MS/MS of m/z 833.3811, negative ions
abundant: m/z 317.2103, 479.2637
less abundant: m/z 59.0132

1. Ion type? [M+HCOO]-
2. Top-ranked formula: C38H60O17
3. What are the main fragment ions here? 479.2637 C26H39O8-, 59.0132 C2H3O2-
4. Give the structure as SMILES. C=C1CC23CCC4C(C)(C(=O)OC5OC(CO)C(O)C(O)C5O)CCCC4(C)C2CCC1(OC1OC(CO)C(O)C(O)C1OC1OC(C)C(O)C(O)C1O)C3
5. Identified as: Dulcoside A
6. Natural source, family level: Asteraceae
7. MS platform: Orbitrap ID-X
8. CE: 60% (normalized)
